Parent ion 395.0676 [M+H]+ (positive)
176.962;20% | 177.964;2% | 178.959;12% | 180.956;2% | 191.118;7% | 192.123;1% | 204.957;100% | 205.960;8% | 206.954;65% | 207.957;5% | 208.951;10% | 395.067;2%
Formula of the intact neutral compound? C17H16Cl2N4O3. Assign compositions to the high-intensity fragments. 204.957 C6H3Cl2N2O2+; 191.118 C11H15N2O+; 176.962 C5H3Cl2N2O+. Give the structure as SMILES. CCOc1ccc(N(CCC#N)C(=O)Cn2ncc(Cl)c(Cl)c2=O)cc1. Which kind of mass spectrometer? Bruker timsTOF Pro 2. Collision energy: 20 eV. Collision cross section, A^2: 187.1.
